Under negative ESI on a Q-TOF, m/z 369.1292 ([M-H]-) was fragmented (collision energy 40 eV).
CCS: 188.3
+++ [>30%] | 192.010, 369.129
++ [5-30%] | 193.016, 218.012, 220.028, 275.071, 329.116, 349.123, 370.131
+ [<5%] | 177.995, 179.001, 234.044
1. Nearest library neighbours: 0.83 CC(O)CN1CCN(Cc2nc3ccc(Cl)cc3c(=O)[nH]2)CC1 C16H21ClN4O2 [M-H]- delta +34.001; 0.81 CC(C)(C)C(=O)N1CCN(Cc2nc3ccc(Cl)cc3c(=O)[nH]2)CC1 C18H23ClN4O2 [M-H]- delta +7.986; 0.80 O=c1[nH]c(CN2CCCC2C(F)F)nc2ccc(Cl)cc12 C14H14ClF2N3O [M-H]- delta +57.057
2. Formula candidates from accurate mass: C17H21ClF2N4O (-1.9 ppm), C11H24FN6O3PS (+3.4 ppm), C12H26N4O5S2 (+5.4 ppm); 102 CHNOPSFCl formulas within 10 ppm
3. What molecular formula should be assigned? C17H21ClF2N4O
4. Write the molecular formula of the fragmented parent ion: C17H20ClF2N4O-
5. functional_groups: tertiary amine, benzene ring, piperazine, pyrimidine, aryl chloride
6. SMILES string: CCC1CN(Cc2nc3ccc(Cl)cc3c(=O)[nH]2)CCN1CC(F)F
